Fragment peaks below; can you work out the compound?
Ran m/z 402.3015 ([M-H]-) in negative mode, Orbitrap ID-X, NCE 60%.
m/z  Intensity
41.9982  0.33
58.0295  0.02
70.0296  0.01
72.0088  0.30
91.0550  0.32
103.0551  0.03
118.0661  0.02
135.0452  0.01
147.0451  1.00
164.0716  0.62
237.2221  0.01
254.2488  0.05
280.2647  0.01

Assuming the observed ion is [M-H]-, M is 402.3015 + 1.0073 = 403.3088 Da.
Accurate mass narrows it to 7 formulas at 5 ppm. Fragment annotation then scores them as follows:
C25H41NO3 +0.3 ppm, 100%
C18H41N7OS -1.4 ppm, 28%
C19H42N5O2P +2.9 ppm, 39%
C18H38FN7O2 +4.2 ppm, 39%
Best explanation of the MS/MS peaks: C25H41NO3 (+0.3 ppm, RDBE 6).
Fragments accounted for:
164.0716 C9H10NO2-, loss of C16H30O
147.0451 C9H7O2-, loss of C16H33NO
91.0550 C7H7-, loss of C18H33NO3
72.0088 C2H2NO2-, loss of C23H38O
41.9982 CNO-, loss of C24H40O2; cyanate
Q: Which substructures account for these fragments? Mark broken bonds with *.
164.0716 *NC(Cc1ccccc1)C(=O)O
147.0451 *C(Cc1ccccc1)C(=O)O
91.0550 *Cc1ccccc1
72.0088 *NC(*)C(=O)O
Which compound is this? 2-(14-methylpentadecanoylamino)-3-phenylpropanoic acid, C25H41NO3, SMILES CC(C)CCCCCCCCCCCCC(=O)NC(Cc1ccccc1)C(=O)O.
Configuration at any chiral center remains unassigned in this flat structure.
